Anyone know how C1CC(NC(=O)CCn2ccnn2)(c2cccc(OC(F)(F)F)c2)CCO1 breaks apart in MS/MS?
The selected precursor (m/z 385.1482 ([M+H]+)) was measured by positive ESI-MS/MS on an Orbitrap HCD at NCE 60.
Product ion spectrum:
72.0441=100%(C3H6NO+) 175.0367=32%(C8H6F3O+) 44.0129=21%(CH2NO+) 151.0754=9% 129.0696=8%(C10H9+)
215.0681=8%(C11H10F3O+) 55.0176=7%(C3H3O+) 109.0446=7%
